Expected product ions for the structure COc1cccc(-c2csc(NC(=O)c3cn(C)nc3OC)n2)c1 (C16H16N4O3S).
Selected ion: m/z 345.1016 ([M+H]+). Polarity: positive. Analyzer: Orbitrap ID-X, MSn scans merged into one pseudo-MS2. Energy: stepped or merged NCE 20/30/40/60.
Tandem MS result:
m/z 139.050 = 100 [C6H7N2O2+] / 345.101 = 23 [C16H17N4O3S+] / 82.029 = 19 [C4H4NO+] / 71.060 = 15 [C3H7N2+] / 124.027 = 11 [C5H4N2O2+] / 44.049 = 8 / 55.018 = 7 / 53.002 = 6 / 42.034 = 5 / 68.026 = 3 / 56.037 = 2
